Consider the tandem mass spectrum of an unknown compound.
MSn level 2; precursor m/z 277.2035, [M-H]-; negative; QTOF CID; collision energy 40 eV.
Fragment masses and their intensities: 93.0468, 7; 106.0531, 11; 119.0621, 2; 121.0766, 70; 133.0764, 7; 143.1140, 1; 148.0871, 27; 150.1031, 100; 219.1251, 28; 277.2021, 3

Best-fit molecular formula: C15H26N4O. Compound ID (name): (2S)-2-(dimethylamino)-1-[4-(1H-imidazol-4-yl)piperidin-1-yl]-3-methylbutan-1-one. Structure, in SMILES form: CN(C)C(C(=O)N1CCC(c2c[nH]cn2)CC1)C(C)C.
